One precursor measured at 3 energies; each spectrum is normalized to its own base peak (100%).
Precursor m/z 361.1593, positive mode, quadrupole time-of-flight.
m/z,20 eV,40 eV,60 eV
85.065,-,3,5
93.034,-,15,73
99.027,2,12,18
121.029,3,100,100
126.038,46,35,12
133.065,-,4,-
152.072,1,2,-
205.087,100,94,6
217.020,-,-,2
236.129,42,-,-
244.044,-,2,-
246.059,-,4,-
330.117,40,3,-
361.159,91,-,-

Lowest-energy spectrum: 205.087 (C12H13O3+) on top. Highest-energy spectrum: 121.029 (C7H5O2+) on top.
Q: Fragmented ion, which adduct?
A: [M+H]+
Q: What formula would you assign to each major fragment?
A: 330.117 C18H20NO3S+; 236.129 C13H18NO3+; 205.087 C12H13O3+; 126.038 C6H8NS+; 121.029 C7H5O2+; 93.034 C6H5O+
Q: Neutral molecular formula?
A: C19H24N2O3S
Q: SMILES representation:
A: O1CCCC1COc1cccc(C(=O)N(C)Cc2ncc(CC)s2)c1
